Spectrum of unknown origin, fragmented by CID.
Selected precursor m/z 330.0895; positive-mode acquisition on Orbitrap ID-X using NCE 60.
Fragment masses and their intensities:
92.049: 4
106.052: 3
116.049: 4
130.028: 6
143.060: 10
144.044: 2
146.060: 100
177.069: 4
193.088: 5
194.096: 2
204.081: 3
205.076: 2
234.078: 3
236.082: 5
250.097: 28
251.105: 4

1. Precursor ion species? [M+H]+
2. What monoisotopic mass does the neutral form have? 329.0834
3. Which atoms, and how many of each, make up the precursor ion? C16H16N3O3S+
4. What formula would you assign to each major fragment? 250.097 C15H12N3O+; 236.082 C14H10N3O+; 143.060 C9H7N2+
5. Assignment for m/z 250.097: C15H12N3O+
6. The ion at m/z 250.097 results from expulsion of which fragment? CH4O2S
7. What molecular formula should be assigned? C16H15N3O3S
8. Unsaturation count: 11
9. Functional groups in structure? aniline nitrogen, sulfonamide, benzene ring
10. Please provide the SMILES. Cc1nn(-c2ccc(NS(C)(=O)=O)cc2)c(=O)c2ccccc12
11. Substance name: N-[4-(4-methyl-1-oxophthalazin-2(1H)-yl)phenyl]methanesulfonamide
